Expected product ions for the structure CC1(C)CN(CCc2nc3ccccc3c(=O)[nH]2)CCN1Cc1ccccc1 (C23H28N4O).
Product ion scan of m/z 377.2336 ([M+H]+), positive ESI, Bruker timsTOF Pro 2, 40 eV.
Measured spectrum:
91.0553 10 C7H7+
98.0975 7 C6H12N+
110.0973 3 C7H12N+
112.1131 37 C7H14N+
132.0816 4 C9H10N+
134.0972 6 C9H12N+
160.1128 3 C11H14N+
173.0717 2 C10H9N2O+
174.1285 2 C12H16N+
188.1440 2 C13H18N+
202.1474 5 C13H18N2+
217.1705 100 C14H21N2+
Ion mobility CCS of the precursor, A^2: 196.5
